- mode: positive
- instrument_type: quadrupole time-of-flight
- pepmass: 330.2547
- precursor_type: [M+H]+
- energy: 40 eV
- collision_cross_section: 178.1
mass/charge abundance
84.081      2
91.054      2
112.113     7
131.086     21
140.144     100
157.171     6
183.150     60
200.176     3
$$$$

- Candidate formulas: C20H31N3O (+2.2 ppm), C10H29F2N9O (+3.4 ppm), C19H36ClNO (-3.4 ppm), C17H35N3OS (-8.1 ppm); 8 CHNOPSFCl formulas within 10 ppm
- Suggest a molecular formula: C20H31N3O
- Interpreted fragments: 183.150 C10H19N2O+, 140.144 C9H18N+, 131.086 C10H11+
- Key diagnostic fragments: 91.054 = benzyl/tropylium; 84.081 = tetrahydropyridinium (piperidine type)
- Suggested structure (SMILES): CCN1CCC(CCNC(=O)NC2(C)Cc3ccccc3C2)CC1
